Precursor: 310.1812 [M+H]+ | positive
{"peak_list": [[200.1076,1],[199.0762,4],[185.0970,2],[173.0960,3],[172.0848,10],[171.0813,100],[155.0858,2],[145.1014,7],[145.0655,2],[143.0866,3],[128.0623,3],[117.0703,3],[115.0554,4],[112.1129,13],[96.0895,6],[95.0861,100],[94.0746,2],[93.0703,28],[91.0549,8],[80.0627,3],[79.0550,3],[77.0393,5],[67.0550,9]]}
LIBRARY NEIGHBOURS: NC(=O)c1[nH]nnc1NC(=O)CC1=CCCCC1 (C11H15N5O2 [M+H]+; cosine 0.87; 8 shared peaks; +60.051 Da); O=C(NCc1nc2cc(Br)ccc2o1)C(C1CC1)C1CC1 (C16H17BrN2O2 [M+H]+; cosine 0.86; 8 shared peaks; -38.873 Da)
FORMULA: C20H23NO2
FRAGMENTS: 171.0813 C12H11O+, 112.1129 C7H14N+, 95.0861 C7H11+, 93.0703 C7H9+, 67.0550 C5H7+
GROUPS: amide; benzene ring; furan
SMILES: O=C(Cc1coc2cc3c(cc12)CCC3)NC(C1CC1)C1CC1
INSTRUMENT: Bruker timsTOF Pro 2
COLLISION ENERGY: 40 eV
CCS: 175.7
